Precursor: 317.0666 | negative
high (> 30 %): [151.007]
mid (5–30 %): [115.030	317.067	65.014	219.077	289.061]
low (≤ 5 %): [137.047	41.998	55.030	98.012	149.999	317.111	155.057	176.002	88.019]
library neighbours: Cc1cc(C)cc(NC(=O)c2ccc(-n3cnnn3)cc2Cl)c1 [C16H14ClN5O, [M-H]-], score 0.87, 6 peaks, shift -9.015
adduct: [M-H]-
candidate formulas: C10H7FN10O2 (+0.4 ppm), C7H16F2N6O2S2 (-1.7 ppm), C12H11ClN8O (-1.8 ppm), C14H14ClF3N2O (-2.5 ppm), C15H17F3S2 (+4.7 ppm); 42 CHNOPSFCl formulas within 5 ppm
formula: C12H11ClN8O
fragments: 137.047 C5H5N4O-, 65.014 C3HN2-, 41.998 CNO-
smiles: Cn1cnnc1CNC(=O)c1ccc(-n2cnnn2)cc1Cl
instrument: Orbitrap ID-X
collision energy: stepped or merged NCE 20/30/60
